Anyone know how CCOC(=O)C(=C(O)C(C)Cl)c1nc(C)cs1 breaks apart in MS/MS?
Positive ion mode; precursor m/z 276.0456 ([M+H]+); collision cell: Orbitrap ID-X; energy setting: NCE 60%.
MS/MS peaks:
strong (>30%): 138.0369
medium (5-30%): 166.0321 124.0212 140.0162 62.9993 123.0134
weak (<5%): 112.0212 55.0175 105.0569 184.0428 94.0648
